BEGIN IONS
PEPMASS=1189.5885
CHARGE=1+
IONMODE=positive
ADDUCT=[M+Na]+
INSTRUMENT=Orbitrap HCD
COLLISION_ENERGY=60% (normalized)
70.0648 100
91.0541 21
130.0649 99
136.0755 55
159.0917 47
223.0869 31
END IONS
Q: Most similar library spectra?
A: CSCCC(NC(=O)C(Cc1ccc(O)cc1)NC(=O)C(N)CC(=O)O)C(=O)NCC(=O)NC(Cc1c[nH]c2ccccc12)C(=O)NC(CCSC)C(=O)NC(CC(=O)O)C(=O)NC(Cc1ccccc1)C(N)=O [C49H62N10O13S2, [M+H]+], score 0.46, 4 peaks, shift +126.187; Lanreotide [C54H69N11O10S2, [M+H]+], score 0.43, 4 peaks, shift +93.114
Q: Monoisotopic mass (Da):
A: 1166.5985
Q: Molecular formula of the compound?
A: C56H78N16O12
Q: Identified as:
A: Alarelin
Q: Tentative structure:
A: CCNC(=O)C1CCCN1C(=O)C(CCCN=C(N)N)NC(=O)C(CC(C)C)NC(=O)C(C)NC(=O)C(Cc1ccc(O)cc1)NC(=O)C(CO)NC(=O)C(Cc1c[nH]c2ccccc12)NC(=O)C(Cc1cnc[nH]1)NC(=O)C1CCC(=O)N1
